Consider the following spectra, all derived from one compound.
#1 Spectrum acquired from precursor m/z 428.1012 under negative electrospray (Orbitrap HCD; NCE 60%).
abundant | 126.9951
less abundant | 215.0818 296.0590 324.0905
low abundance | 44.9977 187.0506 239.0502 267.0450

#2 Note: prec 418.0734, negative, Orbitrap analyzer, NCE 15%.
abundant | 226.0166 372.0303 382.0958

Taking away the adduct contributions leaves 383.1030 from 428.1012 as [M+HCOO]-, 383.1040 from 418.0734 as [M+Cl]-.
Formula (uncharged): C20H18ClN3O3
Formula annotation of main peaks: from the [M+Cl]- precursor, 382.0958 C20H17ClN3O3-
Structure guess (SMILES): CCOc1ccc(-c2cccc(NC(=O)COc3ccc(Cl)cc3)c2)nn1
